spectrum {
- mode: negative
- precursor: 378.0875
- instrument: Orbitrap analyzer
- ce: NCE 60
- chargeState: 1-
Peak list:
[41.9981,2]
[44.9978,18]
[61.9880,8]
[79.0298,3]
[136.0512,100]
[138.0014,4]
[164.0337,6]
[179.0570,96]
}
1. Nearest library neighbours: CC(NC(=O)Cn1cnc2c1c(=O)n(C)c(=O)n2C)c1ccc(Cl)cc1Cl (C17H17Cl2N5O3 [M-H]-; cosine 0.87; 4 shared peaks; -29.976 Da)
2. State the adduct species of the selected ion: [M+HCOO]-
3. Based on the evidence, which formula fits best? C14H15N5O3S
4. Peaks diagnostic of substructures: 41.9981 = cyanate
5. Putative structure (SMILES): C(NC(=O)Cn1cnc2c1c(=O)n(C)c(=O)n2C)c1ccsc1
